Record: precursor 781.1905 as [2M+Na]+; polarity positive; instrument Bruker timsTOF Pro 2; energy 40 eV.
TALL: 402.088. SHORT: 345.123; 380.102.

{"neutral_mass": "379.0991", "formula": "C20H17N3O3S", "precursor_ion": "C40H34N6NaO6S2+", "fragments": "402.088 C20H17N3NaO3S+"}
